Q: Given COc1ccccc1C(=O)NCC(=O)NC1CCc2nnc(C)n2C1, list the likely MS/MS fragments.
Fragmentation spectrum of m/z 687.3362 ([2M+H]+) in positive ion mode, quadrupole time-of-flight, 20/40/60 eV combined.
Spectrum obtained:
73.052 → 0.071
135.043 → 0.027
136.050 → 0.046
147.070 → 0.031
233.140 → 0.047
344.172 → 1.000
Ion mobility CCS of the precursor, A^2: 239.6
